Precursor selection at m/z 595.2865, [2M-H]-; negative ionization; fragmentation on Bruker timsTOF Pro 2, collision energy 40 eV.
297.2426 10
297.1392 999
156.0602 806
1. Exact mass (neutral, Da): 298.1463
2. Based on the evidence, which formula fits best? C13H22N4O2S
3. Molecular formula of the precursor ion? C26H43N8O4S2-
4. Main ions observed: 297.1392 C13H21N4O2S-; 156.0602 C6H10N3S-
5. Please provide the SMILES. CC(C)Cc1nnc(NC(=O)NC2(C)CCOCC2)s1
